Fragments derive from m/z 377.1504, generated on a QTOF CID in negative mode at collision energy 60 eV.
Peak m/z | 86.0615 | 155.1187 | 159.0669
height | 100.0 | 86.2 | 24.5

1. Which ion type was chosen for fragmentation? [M+Cl]-
2. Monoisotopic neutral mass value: 342.1804
3. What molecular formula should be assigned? C17H22N6O2
4. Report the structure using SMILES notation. CCNC(=O)C1CCCN(C(=O)Nc2ccc(-n3cccn3)nc2)C1
